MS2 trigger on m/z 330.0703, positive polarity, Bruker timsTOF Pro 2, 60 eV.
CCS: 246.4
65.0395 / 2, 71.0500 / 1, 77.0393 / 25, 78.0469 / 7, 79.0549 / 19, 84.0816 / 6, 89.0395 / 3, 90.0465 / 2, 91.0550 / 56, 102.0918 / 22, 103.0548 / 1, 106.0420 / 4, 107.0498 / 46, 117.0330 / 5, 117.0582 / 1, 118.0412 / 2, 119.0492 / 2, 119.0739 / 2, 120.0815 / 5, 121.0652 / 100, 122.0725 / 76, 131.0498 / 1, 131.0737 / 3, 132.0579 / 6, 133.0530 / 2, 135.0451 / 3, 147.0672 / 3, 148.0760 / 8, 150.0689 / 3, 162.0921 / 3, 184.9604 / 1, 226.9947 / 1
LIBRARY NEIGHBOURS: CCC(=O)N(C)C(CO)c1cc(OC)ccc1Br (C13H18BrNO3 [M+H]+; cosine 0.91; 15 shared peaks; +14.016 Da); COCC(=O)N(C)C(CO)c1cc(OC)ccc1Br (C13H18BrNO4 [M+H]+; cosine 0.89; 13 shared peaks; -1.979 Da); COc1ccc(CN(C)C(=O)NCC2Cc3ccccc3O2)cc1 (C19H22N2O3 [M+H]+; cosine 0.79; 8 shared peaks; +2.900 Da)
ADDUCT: [M+H]+
FORMULA: C14H20BrNO3
PRECURSOR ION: C14H21BrNO3+
SMILES: CCCC(=O)N(C)C(CO)c1cc(OC)ccc1Br
